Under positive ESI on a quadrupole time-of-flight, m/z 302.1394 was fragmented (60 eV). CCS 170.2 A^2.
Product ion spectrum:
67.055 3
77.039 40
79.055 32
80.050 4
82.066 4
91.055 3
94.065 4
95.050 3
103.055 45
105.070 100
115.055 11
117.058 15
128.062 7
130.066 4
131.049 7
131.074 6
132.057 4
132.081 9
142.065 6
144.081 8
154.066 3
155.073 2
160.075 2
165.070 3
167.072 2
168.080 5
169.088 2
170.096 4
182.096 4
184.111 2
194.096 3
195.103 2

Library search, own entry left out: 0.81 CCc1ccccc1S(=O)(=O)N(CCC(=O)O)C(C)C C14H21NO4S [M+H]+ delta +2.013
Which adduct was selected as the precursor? [M+H]+
Monoisotopic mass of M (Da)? 301.1314
So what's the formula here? C17H19NO4
What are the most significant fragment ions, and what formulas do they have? 117.058 C8H7N+, 105.070 C8H9+, 103.055 C8H7+, 79.055 C6H7+, 77.039 C6H5+
Proposed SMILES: C1OCCC2(C(=O)O)CN(C(=O)C3Cc4ccccc43)CC12
